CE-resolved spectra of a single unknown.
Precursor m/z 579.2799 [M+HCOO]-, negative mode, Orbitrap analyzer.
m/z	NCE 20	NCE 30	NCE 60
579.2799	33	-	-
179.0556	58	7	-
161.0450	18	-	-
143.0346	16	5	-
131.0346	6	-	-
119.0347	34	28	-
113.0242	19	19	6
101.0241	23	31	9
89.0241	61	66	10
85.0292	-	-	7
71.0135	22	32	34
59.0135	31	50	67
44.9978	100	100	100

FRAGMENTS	179.0556 C6H11O6-, 161.0450 C6H9O5-, 143.0346 C6H7O4-, 119.0347 C4H7O4-, 113.0242 C5H5O3-, 101.0241 C4H5O3-, 89.0241 C3H5O3-, 71.0135 C3H3O2-
FORMULA	C29H42O9
SMILES	CC12CCC(OC3OC(CO)C(O)C(O)C3O)CC1=CCC1C2CCC2(C)C(C3=CC(=O)OC3)CCC12O
